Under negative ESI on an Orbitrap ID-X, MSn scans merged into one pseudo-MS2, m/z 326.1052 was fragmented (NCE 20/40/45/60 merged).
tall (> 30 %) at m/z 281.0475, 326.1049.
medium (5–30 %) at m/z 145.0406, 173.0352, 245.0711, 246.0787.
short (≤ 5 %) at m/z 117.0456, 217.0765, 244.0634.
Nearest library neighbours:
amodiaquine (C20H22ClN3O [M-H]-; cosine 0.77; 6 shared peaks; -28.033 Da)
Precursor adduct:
[M-H]-
Which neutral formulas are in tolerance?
C11H15ClFN9 (+0.5 ppm), C13H20F3NO3S (+2.7 ppm), C18H18ClN3O (-4.2 ppm), C15H21NO5S (-4.8 ppm); 25 CHNOPSFCl formulas within 5 ppm
Neutral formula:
C18H18ClN3O
What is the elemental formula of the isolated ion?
C18H17ClN3O-
Chemical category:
Organoheterocyclic compounds > Quinolines and derivatives > Aminoquinolines and derivatives
Give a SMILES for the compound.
CCNCc1cc(Nc2ccnc3cc(Cl)ccc23)ccc1O
Q: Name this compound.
desethylamodiaquine
